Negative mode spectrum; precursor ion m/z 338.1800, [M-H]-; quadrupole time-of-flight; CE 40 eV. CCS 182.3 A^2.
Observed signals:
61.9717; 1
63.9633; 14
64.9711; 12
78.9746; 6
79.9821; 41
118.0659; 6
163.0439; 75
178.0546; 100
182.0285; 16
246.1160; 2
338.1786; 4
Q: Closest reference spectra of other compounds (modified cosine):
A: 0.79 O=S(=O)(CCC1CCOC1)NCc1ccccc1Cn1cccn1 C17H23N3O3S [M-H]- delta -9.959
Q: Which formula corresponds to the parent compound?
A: C18H29NO3S
Q: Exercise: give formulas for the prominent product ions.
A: 182.0285 C8H8NO2S-, 178.0546 C6H12NO3S-, 163.0439 C6H11O3S-, 79.9821 H2NO2S-, 63.9633 O2S-
Q: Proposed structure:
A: C(CC(C)C)(NS(=O)(=O)CC1CCOCC1)c1ccccc1C
